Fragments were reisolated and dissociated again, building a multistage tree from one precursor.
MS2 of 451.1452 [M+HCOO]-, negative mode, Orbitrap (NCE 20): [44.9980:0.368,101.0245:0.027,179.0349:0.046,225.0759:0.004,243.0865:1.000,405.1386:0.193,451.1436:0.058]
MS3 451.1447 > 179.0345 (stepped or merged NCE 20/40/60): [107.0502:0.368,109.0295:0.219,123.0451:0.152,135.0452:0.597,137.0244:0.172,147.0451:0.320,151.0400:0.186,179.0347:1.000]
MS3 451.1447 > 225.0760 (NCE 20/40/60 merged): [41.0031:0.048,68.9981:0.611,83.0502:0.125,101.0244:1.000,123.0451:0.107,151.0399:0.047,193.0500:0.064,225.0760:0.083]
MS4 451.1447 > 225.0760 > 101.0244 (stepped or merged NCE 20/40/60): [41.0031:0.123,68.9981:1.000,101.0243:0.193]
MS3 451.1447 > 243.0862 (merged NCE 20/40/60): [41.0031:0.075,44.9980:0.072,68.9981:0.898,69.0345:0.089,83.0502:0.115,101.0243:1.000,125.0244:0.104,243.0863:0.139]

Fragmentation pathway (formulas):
C18H27O13- -(C9H20O9)-> C9H7O4-
C18H27O13- -(C7H14O8)-> C11H13O5- -(C7H8O2)-> C4H5O3-
C18H27O13- -(C7H12O7)-> C11H15O6-
Proposed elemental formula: C17H26O11. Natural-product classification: Terpenoids > Monoterpenoids. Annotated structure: COC(=O)C1=COC(OC2OC(CO)C(O)C(O)C2O)C2C1C(O)CC2(C)O. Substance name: Shanzhiside methyl ester. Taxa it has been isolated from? Barleria lupulina, Lamium amplexicaule, among others.
